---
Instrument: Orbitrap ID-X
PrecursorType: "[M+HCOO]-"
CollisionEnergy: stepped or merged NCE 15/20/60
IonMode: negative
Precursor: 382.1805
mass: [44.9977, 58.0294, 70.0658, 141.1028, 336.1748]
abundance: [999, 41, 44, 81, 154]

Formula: C17H27N3O2S
Smiles: CC(=O)N1CCCN(C(=O)NC(CC(C)C)c2cccs2)CC1
